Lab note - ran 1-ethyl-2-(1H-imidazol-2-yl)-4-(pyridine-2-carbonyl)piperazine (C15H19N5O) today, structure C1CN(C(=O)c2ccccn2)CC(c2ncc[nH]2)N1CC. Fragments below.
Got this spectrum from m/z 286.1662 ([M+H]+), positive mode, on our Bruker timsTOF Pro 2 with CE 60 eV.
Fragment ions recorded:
78.0344 (61)
83.0612 (109)
97.0765 (1000)
111.0925 (32)
112.1003 (519)
Collision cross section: 163.0
